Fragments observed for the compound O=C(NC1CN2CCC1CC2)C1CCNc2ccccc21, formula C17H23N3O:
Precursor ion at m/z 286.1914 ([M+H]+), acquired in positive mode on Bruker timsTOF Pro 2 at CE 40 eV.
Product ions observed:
79.0541(0.03) C6H7+; 81.0699(0.07) C6H9+; 82.0651(0.11) C5H8N+; 93.0704(0.02) C7H9+; 110.0967(0.34) C7H12N+; 115.0549(0.02) C9H7+; 117.0577(0.08) C8H7N+; 127.1232(0.03) C7H15N2+; 128.1075(0.15); 130.0657(0.03) C9H8N+; 132.0812(1.00) C9H10N+; 155.1185(0.03) C8H15N2O+; 158.0840(0.02) C10H10N2+; 286.1923(0.23) C17H24N3O+
